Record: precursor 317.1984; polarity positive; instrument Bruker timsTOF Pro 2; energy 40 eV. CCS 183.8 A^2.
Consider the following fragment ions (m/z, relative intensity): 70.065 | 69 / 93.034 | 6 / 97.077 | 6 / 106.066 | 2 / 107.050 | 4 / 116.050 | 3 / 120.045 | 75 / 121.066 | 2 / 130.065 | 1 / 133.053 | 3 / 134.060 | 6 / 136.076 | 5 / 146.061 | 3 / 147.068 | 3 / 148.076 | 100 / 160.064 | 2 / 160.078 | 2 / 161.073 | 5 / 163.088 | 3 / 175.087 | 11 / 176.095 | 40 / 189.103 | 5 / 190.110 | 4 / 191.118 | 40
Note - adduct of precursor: [M+H]+. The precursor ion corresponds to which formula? C17H25N4O2+. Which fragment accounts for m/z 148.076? C9H10NO+. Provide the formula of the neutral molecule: C17H24N4O2. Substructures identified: phenol; tertiary amine; aniline nitrogen; benzene ring; piperazine. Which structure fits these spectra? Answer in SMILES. CC(C)Cc1nc(CN2CCN(c3ccc(O)cc3)CC2)no1. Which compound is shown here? 4-(4-{[5-(2-methylpropyl)-1,2,4-oxadiazol-3-yl]methyl}piperazin-1-yl)phenol.
